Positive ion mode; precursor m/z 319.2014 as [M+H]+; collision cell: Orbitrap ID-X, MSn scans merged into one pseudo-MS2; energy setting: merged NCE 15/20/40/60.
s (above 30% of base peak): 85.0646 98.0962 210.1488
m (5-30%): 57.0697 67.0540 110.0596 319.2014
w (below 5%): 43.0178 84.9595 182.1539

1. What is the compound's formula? C18H26N2O3
2. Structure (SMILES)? Cc1cnccc1OCC1CCN(C(=O)C2CCCCO2)CC1
